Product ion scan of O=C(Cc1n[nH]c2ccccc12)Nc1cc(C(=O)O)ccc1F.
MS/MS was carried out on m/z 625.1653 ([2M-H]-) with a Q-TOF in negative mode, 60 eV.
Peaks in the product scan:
292.0729 999 C16H10N3O3-
249.0670 595
206.0722 65
205.0783 147
131.0617 424 C8H7N2-
